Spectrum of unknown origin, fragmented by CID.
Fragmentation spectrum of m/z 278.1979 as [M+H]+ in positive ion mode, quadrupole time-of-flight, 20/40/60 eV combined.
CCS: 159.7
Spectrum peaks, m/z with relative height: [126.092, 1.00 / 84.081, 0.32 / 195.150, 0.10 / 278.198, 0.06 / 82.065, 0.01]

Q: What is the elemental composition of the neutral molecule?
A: C14H23N5O
Q: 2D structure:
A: CC(=O)N(CC1CCCN1Cc1ncnn1C)C1CC1
